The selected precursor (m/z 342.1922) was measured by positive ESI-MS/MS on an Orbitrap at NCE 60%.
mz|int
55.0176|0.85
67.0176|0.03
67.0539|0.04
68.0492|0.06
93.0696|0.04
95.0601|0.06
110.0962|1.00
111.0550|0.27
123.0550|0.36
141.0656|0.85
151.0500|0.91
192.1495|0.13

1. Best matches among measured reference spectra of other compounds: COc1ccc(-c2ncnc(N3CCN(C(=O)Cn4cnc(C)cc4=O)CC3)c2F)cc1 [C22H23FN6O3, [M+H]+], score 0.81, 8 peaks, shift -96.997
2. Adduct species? [M+H]+
3. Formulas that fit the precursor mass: C18H31NOS2 (+0.6 ppm), C18H23N5O2 (-0.7 ppm), C13H24ClN9 (+1.8 ppm), C17H27NO6 (+3.2 ppm); 15 CHNOPSFCl formulas within 5 ppm
4. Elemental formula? C18H23N5O2
5. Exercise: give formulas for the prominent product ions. 192.1495 C11H18N3+; 151.0500 C7H7N2O2+; 123.0550 C6H7N2O+; 111.0550 C5H7N2O+; 110.0962 C7H12N+; 95.0601 C5H7N2+; 93.0696 C7H9+; 68.0492 C4H6N+
6. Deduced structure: Cc1cnn(C2CC3CCC(C2)N3C(=O)Cn2cnc(C)cc2=O)c1
